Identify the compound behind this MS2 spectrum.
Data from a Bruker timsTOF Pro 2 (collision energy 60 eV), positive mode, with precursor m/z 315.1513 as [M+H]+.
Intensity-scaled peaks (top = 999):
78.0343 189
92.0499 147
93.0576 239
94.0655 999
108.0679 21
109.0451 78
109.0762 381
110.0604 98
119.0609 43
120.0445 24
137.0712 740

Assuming [M+H]+, subtracting the adduct gives 315.1513 - 1.0073 = 314.1440 Da for the neutral.
Neutral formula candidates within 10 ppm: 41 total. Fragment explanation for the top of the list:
C15H20F2N2O3 -0.6 ppm, 100%
C18H19FN2O2 +3.1 ppm, 100%
C13H17F3N6 -8.5 ppm, 100%
Tied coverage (C18H19FN2O2 / C13H17F3N6). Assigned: C18H19FN2O2 | +3.1 ppm | RDBE 10
Product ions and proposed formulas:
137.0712 C7H9N2O+, loss of C11H11FO
119.0609 C7H7N2+, loss of C11H13FO2
110.0604 C6H8NO+, loss of C12H12FNO
109.0762 C6H9N2+, loss of C12H11FO2
109.0451 C7H6F+, loss of C11H14N2O2; fluorobenzyl
94.0655 C6H8N+, loss of C12H12FNO2
93.0576 C6H7N+, loss of C12H13FNO2
92.0499 C6H6N+, loss of C12H14FNO2
78.0343 C5H4N+, loss of C13H16FNO2
Fragment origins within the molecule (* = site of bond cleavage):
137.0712 *NC(=O)c1ccnc(C)c1
94.0655 *c1ccnc(C)c1
93.0576 *c1ccnc(C)c1
92.0499 *c1ccnc(C)c1
Result: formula C18H19FN2O2, SMILES c1c(F)cccc1C1(NC(=O)c2ccnc(C)c2)CCOCC1
